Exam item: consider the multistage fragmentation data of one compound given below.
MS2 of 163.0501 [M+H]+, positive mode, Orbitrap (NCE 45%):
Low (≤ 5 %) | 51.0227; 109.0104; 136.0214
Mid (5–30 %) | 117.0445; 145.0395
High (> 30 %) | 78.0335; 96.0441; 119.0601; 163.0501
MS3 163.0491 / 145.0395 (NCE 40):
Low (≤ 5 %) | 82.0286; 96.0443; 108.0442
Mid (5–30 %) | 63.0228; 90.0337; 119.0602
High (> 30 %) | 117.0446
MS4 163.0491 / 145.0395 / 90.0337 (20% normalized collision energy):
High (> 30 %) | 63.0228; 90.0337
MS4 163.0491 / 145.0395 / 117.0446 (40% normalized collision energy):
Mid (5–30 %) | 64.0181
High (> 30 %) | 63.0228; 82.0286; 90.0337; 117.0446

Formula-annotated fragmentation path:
C8H7N2O2+, minus H2O gives C8H5N2O+, minus C2HNO gives C6H4N+
C8H7N2O2+, minus H2O gives C8H5N2O+, minus CO gives C7H5N2+
1. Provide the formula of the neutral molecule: C8H6N2O2
2. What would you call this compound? Imidazo[1,2-a]pyridine-5-carboxylic acid
3. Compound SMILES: O=C(O)c1cccc2nccn12
